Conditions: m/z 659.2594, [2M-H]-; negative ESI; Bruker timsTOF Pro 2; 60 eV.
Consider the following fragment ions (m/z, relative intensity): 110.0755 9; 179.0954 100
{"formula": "C16H18N4O4", "smiles": "CCn1nc(C)c(C(=O)N2CCOc3ccccc3C2C(=O)O)n1", "name": "4-(2-ethyl-5-methyl-2H-1,2,3-triazole-4-carbonyl)-2,3,4,5-tetrahydro-1,4-benzoxazepine-5-carboxylic acid"}
